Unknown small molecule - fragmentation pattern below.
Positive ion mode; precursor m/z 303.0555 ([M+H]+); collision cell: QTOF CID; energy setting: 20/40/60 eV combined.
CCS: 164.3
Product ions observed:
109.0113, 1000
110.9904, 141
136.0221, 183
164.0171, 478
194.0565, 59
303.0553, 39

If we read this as [M+H]+, the neutral should be 303.0555 - 1.0073 = 302.0482 Da.
Accurate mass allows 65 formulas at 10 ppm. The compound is C13H10N4O3S (+2.9 ppm, 11 rings plus double bonds).
Reading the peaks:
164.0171 C8H6NOS+, loss of C5H5N3O2
136.0221 C7H6NS+, loss of C6H5N3O3
Fragments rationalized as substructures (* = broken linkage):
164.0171 *Cc1coc(-c2cccs2)n1
These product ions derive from O=[N+]([O-])c1cccnc1NCc1coc(-c2cccs2)n1, molecular formula C13H10N4O3S.
